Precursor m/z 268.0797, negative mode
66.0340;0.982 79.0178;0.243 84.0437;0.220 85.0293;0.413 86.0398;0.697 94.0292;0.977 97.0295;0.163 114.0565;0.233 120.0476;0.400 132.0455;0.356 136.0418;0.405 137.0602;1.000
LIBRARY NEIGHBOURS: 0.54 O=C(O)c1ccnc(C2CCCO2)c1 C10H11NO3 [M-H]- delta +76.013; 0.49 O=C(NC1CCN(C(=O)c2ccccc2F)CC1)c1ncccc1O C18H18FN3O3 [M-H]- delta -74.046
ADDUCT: [M-H]-
FORMULA: C10H14F3NO4
FRAGMENTS: 137.0602 C8H9O2-; 94.0292 C5H4NO-; 86.0398 C4H5FN-; 85.0293 C4H5O2-; 66.0340 C4H4N-
SMILES: O=C(O)C1CCC(C(=O)NCCCC(F)(F)F)O1
INSTRUMENT: Bruker timsTOF Pro 2
COLLISION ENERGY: 60 eV
CCS: 164.6
